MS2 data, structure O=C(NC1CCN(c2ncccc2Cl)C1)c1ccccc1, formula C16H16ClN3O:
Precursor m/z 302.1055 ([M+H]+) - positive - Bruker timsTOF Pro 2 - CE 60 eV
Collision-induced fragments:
76.019|0.07 <C5H2N+>
77.039|1.00 <C6H5+>
78.035|0.02 <C5H4N+>
91.055|0.03
105.035|0.53 <C7H5O+>
111.996|0.53 <C5H3ClN+>
129.022|0.05 <C5H6ClN2+>
141.022|0.34 <C6H6ClN2+>
145.077|0.02
153.022|0.05 <C7H6ClN2+>
165.022|0.09 <C8H6ClN2+>
166.030|0.10
Ion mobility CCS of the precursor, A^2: 166.8
